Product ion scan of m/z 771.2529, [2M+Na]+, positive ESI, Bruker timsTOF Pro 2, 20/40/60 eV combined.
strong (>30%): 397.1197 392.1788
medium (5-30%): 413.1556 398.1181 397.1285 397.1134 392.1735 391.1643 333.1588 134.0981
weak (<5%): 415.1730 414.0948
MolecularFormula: C19H22N2O4S. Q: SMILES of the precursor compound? COc1ccccc1NS(=O)(=O)c1ccc(C(=O)N2CCCCC2)cc1. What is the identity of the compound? N-(2-methoxyphenyl)-4-(piperidine-1-carbonyl)benzene-1-sulfonamide.
